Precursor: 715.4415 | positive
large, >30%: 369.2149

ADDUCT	[2M+Na]+
FORMULA	C20H30N2O3
FRAGMENTS	369.2149 C20H30N2NaO3+
INSTRUMENT	Bruker timsTOF Pro 2
COLLISION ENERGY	40 eV
CCS	262.1
